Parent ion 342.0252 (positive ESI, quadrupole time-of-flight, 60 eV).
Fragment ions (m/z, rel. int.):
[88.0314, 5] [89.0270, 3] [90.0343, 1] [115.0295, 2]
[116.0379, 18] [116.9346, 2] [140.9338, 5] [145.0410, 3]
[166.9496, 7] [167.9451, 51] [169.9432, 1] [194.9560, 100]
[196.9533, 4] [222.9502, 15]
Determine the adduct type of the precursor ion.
[M+H]+
MONOISOTOPIC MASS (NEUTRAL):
341.0175
Molecular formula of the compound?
C13H13BrFN3O2
Fragment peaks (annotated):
222.9502 C8H4BrN2O+
Rings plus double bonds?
8
Canonical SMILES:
O=C(c1ccc2c(Br)cnn2c1)N1CCC(F)(CO)C1
